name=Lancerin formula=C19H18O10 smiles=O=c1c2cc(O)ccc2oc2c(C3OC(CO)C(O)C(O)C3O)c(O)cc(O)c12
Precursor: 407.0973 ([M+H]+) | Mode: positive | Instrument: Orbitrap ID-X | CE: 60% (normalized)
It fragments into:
55.0178 7 C3H3O+
203.0347 6
213.0552 15 C13H9O3+
229.0506 6 C13H9O4+
241.0503 72 C14H9O4+
244.0373 8 C13H8O5+
245.0449 7 C13H9O5+
247.0247 7
255.0660 24 C15H11O4+
257.0451 100 C14H9O5+
258.0527 6 C14H10O5+
269.0456 22 C15H9O5+
279.0664 6
281.0453 5 C16H9O5+
283.0612 22 C16H11O5+
287.0561 12 C15H11O6+
